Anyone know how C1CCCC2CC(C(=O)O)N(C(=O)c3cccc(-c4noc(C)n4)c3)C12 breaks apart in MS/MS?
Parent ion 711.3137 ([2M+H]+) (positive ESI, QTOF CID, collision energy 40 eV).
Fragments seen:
mass/charge | I % | assignment
356.1611 | 100 | C19H22N3O4+
310.1558 | 32 | C18H20N3O2+
187.0504 | 24 | C10H7N2O2+
124.1127 | 11 | C8H14N+
338.1487 | 5 | C19H20N3O3+
204.0784 | 4 | C10H10N3O2+
Ion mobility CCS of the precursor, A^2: 263.1
